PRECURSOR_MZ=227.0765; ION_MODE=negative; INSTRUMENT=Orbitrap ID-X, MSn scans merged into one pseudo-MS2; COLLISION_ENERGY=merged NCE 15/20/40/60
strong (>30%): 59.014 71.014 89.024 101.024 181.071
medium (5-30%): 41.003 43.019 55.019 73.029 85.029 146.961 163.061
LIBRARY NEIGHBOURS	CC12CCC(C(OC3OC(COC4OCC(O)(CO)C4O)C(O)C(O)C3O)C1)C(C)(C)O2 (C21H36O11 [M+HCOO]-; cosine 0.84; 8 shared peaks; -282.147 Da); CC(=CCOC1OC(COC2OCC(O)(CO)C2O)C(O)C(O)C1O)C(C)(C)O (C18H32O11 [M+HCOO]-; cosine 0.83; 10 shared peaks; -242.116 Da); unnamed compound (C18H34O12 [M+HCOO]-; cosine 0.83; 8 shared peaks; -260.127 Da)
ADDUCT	[M+HCOO]-
NEUTRAL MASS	182.0790
CANDIDATE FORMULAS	C5H9F3N4 (+2.0 ppm), C7H15FO2S (+3.4 ppm), C6H14O6 (-4.1 ppm)
FORMULA	C6H14O6
FRAGMENTS	181.071 C6H13O6-, 71.014 C3H3O2-, 59.014 C2H3O2-
CLASS	Carbohydrates and carbohydrate conjugates
SMILES	OCC(O)C(O)C(O)C(O)CO
REPORTED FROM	Theonella swinhoei, Aronia melanocarpa and 88 more
